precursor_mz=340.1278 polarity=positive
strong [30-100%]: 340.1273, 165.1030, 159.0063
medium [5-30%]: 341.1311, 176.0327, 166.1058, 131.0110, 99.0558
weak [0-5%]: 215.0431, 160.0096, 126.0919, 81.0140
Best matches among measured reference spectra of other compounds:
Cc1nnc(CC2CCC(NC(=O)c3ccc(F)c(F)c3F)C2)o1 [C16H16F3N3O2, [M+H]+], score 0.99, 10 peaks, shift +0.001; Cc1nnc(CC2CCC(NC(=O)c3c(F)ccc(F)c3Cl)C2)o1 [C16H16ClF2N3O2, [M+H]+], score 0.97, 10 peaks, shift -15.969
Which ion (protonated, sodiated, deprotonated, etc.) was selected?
[M+H]+
Which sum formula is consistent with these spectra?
C16H16F3N3O2
Best-matching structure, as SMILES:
Cc1nnc(CC2CCC(NC(=O)c3cc(F)c(F)cc3F)C2)o1
Which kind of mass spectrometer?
Bruker timsTOF Pro 2
CE:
20/40/60 eV combined
CCS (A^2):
172.7
